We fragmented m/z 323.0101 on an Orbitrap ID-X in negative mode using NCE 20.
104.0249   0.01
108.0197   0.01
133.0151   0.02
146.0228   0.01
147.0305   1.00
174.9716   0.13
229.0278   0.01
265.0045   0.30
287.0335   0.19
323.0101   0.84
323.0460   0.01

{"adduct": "[M-H]-", "neutral_mass": "324.0181", "formula": "C13H10Cl2N4O2", "precursor_ion": "C13H9Cl2N4O2-", "smiles": "Cc1cc(Cl)cc(Cl)c1OCC(=O)Nc1[nH]ncc1C#N"}
